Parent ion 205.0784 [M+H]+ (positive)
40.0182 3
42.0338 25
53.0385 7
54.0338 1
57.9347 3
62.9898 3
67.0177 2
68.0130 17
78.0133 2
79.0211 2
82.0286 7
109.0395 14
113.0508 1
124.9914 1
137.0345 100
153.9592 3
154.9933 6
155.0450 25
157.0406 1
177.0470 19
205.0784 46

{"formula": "C8H10F2N2O2", "fragments": "177.0470 C6H7F2N2O2+, 137.0345 C6H5N2O2+, 109.0395 C5H5N2O+", "smiles": "CCn1nc(C)c(C(=O)O)c1C(F)F", "instrument": "Orbitrap ID-X, MSn scans merged into one pseudo-MS2", "collision_energy": "merged NCE 20/30/40/60"}
